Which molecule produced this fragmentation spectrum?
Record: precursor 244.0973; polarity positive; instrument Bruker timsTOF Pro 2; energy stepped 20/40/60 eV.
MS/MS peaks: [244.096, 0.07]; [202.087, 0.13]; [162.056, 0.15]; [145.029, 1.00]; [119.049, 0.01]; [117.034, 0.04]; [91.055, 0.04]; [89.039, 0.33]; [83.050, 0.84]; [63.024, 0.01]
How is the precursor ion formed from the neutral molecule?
[M+H-NH3]+
Which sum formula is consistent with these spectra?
C14H16N2O3
Tentative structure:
CC(C)(CC(N)=O)NC(=O)c1coc2ccccc12
